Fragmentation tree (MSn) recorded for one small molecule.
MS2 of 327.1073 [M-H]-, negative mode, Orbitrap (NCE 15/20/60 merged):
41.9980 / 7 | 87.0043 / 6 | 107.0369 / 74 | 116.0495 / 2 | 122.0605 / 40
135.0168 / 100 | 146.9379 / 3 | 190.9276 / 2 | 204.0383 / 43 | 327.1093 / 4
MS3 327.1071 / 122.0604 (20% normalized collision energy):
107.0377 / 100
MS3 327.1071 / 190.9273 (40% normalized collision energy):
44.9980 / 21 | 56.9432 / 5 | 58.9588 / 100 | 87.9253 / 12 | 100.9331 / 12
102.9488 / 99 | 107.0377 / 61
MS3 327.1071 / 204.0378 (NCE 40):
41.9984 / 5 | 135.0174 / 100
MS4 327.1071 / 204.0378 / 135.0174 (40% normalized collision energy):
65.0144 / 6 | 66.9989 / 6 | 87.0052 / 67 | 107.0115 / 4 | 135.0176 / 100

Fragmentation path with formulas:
C14H14F3N4O2-, minus C7H6F3N3O gives C7H8NO-
- Give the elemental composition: C14H15F3N4O2
- SMILES: COc1cccc(NC(=O)NCCn2ccc(C(F)(F)F)n2)c1
